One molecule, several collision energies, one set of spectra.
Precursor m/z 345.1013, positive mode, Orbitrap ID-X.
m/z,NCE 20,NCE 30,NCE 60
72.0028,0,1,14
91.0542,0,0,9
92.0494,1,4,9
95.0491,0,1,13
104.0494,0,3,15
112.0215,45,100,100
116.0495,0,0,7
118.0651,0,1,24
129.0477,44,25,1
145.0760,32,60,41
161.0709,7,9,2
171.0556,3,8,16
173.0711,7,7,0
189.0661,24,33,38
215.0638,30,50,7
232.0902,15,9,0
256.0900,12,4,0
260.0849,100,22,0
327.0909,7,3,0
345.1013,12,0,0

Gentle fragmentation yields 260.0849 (C13H14N3OS+) as the main ion, while stronger fragmentation makes 112.0215 (C5H6NS+) the main ion.
ADDUCT: [M+H]+
FRAGMENTS: 260.0849 C13H14N3OS+; 256.0900 C14H14N3S+; 232.0902 C12H14N3S+; 189.0661 C10H9N2O2+; 171.0556 C10H7N2O+; 145.0760 C9H9N2+; 129.0477 C5H9N2S+; 118.0651 C8H8N+
FORMULA: C16H16N4O3S
SMILES: C(NC(=O)C1CC(C(=O)O)=NN1c1ccccc1)c1nc(C)cs1
